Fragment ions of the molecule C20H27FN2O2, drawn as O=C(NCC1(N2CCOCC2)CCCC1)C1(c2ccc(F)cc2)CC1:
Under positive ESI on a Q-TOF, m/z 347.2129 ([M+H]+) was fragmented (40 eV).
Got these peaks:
intense at m/z 135.061 [C9H8F+].
moderate at m/z 88.077 [C4H10NO+] / 115.055 / 163.056 [C10H8FO+] / 260.146 [C16H19FNO+].
faint at m/z 109.046 [C7H6F+] / 133.046 [C9H6F+].
